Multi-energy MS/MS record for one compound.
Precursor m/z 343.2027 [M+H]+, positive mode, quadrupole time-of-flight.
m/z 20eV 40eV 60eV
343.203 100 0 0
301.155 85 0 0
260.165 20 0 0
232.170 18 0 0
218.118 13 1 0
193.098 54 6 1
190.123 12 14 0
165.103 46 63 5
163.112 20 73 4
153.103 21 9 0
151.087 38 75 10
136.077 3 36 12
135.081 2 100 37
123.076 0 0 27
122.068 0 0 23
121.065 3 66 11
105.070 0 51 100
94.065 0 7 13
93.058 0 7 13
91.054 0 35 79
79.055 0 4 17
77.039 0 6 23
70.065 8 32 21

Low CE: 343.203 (C20H27N2O3+) most intense. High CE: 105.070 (C8H9+) most intense.
{"formula": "C20H26N2O3", "smiles": "Cc1ccc(C(C)C)c(OCC(=O)N2CCCC2c2cc(C)on2)c1"}
